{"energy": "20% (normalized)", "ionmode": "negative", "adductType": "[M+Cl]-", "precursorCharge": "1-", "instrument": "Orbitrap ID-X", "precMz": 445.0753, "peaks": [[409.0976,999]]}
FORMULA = C22H20Cl2N4
FRAGMENTS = 409.0976 C22H19Cl2N4-
CLASS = Quinolines and derivatives / Imidazoquinolines
SMILES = Clc1ccc(Nc2nc3ccccc3c3nc(C4CCCCC4)[nH]c23)cc1Cl
